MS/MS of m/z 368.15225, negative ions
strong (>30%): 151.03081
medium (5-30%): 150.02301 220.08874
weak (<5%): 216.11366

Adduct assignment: [M-H]-
Exact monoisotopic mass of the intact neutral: 369.1601
Suggest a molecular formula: C19H20FN5O2
Total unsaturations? 12
Enter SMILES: O=C(c1n[nH]c2c1CCCC2)N1CCC(Nc2nc3c(F)cccc3o2)C1
MS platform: Orbitrap ID-X
Collision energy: NCE 45
